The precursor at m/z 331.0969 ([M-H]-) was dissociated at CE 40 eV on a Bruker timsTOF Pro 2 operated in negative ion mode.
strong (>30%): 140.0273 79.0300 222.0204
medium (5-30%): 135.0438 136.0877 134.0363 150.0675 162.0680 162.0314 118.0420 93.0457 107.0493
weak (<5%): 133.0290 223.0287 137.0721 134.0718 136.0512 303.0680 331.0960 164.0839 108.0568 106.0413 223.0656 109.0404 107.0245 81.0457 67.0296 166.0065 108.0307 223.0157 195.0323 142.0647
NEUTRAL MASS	332.1040
PRECURSOR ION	C16H16ClN4O2-
FRAGMENTS	222.0204 C10H7ClN2O2-, 140.0273 C7H7ClN-, 79.0300 C4H3N2-
FORMULA	C16H17ClN4O2
RDBE	10
GROUPS	amide; benzene ring; aryl chloride
SMILES	CCN(CC(=O)Nc1cc(Cl)ccc1C)C(=O)c1cnccn1
